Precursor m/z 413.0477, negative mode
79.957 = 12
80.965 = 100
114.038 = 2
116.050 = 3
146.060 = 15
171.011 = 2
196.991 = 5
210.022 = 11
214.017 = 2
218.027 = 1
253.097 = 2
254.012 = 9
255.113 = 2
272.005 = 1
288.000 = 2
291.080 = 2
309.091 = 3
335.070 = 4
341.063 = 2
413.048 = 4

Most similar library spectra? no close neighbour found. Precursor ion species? [M-H]-. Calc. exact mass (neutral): 414.0555. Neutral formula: C16H18N2O7S2. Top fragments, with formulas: 146.060 C9H8NO-; 80.965 HO3S-; 79.957 O3S-. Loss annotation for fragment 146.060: C7H9NO6S2. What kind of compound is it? Organic acids and derivatives > Carboxylic acids and derivatives > Amino acids, peptides, and analogues. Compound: Sulbenicillin. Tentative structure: CC1(C)SC2C(NC(=O)C(c3ccccc3)S(=O)(=O)O)C(=O)N2C1C(=O)O. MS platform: Orbitrap ID-X. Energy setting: NCE 30.
